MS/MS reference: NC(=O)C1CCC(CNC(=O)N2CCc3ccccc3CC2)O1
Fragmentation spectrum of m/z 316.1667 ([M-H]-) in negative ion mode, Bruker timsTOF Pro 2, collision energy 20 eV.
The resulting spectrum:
126.0556,11 C6H8NO2-|143.0824,85 C6H11N2O2-|168.0779,2 C7H10N3O2-|169.0610,8 C7H9N2O3-|186.0882,55 C7H12N3O3-|298.1547,4 C17H20N3O2-|316.1674,100 C17H22N3O3-
